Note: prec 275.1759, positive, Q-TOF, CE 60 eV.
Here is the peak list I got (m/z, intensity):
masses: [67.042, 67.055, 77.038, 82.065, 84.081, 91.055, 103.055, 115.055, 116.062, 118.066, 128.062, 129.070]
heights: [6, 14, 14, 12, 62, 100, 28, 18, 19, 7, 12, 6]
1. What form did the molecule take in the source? [M+H]+
2. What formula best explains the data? C16H22N2O2
3. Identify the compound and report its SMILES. c1ccccc1C1(CNC(=O)N2CCCC(O)C2)CC1
4. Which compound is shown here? 3-hydroxy-N-[(1-phenylcyclopropyl)methyl]piperidine-1-carboxamide
